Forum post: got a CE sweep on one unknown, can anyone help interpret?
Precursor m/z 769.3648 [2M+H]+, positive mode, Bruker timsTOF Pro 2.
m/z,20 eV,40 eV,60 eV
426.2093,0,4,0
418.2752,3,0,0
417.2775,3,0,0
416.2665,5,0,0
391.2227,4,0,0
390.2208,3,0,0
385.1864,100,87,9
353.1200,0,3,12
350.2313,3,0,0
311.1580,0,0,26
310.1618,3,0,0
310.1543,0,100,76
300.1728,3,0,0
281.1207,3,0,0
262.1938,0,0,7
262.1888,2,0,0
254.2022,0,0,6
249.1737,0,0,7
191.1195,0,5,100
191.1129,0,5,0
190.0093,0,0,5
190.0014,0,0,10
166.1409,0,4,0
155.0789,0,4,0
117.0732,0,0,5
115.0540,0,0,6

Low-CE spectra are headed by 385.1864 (C20H25N4O4+); high-CE spectra are headed by 191.1195 (C11H15N2O+).
{"formula": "C20H24N4O4", "smiles": "O=C(Nc1ccc(C(=O)NCC(=O)O)cc1)c1cn(C)nc1C1CCCCC1"}
